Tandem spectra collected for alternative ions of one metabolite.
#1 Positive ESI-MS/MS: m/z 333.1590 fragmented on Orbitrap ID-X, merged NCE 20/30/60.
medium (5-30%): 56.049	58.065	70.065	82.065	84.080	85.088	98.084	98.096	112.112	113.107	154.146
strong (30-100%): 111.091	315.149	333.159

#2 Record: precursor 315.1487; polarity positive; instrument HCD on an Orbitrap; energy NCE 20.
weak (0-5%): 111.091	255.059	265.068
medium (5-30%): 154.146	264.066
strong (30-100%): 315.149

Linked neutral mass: 332.1517 from 333.1590 as [M+H]+; 332.1520 from 315.1487 as [M+H-H2O]+
Question: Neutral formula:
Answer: C13H24N4O4S
Question: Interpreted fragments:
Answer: from the [M+H-H2O]+ precursor, 154.146 C9H18N2+; 111.091 C6H11N2+
Question: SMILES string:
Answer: Cc1onc(N)c1S(=O)(=O)N1CCN(CC(C)(C)O)C(C)C1
